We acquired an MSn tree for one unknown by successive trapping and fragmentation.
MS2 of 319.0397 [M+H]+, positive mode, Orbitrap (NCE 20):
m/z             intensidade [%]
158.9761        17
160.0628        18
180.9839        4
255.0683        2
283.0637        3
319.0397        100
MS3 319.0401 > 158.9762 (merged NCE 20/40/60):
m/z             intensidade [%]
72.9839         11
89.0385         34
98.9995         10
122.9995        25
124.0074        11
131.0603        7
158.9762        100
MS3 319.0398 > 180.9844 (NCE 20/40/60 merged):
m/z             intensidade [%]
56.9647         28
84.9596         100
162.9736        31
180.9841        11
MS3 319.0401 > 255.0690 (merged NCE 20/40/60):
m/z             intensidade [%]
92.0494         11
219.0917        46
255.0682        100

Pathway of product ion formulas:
C16H13Cl2N2O+ -(C9H8N2O)-> C7H5Cl2+
C16H13Cl2N2O+ -(CHClO)-> C15H12ClN2+
formula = C16H12Cl2N2O
smiles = Cc1nc2ccccc2n(Cc2c(Cl)cccc2Cl)c1=O
